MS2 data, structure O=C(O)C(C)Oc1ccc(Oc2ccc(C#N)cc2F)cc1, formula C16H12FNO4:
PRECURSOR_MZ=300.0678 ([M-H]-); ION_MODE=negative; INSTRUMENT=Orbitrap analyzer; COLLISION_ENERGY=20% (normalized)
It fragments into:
Strong	228.046
Medium	208.040
Weak	120.026
